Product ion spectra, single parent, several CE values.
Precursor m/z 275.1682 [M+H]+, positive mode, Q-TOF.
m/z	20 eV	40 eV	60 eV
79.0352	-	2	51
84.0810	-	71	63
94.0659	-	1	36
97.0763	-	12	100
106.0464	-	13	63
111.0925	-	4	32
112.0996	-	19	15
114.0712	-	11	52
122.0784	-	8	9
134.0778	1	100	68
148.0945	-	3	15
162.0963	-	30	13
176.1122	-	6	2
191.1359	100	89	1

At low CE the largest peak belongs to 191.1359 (C9H17F2N2+); by high CE, 97.0763 (C5H9N2+) is largest.
Assign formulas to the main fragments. 191.1359 C9H17F2N2+, 162.0963 C7H12F2N2+, 148.0945 C7H12F2N+, 134.0778 C6H10F2N+, 114.0712 C6H9FN+, 112.0996 C6H12N2+, 111.0925 C6H11N2+, 106.0464 C4H6F2N+
Provide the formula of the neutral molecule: C12H20F2N4O
Structure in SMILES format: Cc1noc(C(C)N2CCN(CC(C)(F)F)CC2)n1
